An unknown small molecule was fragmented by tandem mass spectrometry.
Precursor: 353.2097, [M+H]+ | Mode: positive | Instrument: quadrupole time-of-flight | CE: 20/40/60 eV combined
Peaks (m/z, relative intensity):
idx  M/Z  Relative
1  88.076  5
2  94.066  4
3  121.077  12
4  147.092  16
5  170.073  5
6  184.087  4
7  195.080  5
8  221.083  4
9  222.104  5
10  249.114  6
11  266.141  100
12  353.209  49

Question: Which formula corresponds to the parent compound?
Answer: C19H24N6O
Question: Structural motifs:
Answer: tertiary amine; nitrile; pyridine; piperidine; morpholine; pyrazole
Question: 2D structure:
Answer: N#Cc1ncccc1N1CCCC(c2[nH]ncc2CN2CCOCC2)C1
